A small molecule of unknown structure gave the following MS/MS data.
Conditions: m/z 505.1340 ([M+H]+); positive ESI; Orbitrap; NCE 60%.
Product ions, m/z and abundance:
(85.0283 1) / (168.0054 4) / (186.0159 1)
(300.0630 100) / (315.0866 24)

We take [M+H]+, so the intact neutral weighs 505.1340 - 1.0073 = 504.1267 Da.
Mass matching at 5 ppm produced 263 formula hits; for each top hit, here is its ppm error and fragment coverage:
C24H24O12 -0.1 ppm, 100%
C20H20F4N4O7 -0.2 ppm, 100%
C22H26F2O9S +0.3 ppm, 100%
Equal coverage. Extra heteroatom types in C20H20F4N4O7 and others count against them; C24H24O12 stands (-0.1 ppm, RDBE 13).
Explaining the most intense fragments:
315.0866 C17H15O6+, loss of C7H10O6
300.0630 C16H12O6+, loss of C8H13O6
Substructures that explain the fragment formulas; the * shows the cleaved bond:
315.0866 *Oc1cc2oc(-c3ccc(OC)cc3)cc(=O)c2c(O)c1OC
Anyone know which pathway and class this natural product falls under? Shikimates and Phenylpropanoids > Flavonoids > Flavones
Where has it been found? Comanthosphace japonica
Our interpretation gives Comanthosid A (C24H24O12): COC(=O)C1OC(Oc2cc3oc(-c4ccc(OC)cc4)cc(=O)c3c(O)c2OC)C(O)C(O)C1O
Isomers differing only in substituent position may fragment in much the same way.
